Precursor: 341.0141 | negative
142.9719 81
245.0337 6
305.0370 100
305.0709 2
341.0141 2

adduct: [M+Cl]-
formula: C12H11ClN6S
fragments: 305.0370 C12H10ClN6S-, 142.9719 C6H4ClS-
neutral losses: ClH (hydrogen chloride) to 305.0370
smiles: Clc1ccc(SCCNc2ccc3nnnn3n2)cc1
instrument: Orbitrap ID-X
collision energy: NCE 20%
